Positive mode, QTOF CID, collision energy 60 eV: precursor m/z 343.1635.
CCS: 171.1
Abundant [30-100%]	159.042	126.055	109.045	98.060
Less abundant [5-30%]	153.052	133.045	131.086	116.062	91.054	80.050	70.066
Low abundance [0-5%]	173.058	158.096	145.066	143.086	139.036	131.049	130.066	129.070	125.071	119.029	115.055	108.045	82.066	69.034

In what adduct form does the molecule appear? [M+H]+
Chemical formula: C17H21F3N2O2
Putative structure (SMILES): CC(C)(CNC(=O)C1CCNC(=O)C1)c1ccc(C(F)(F)F)cc1
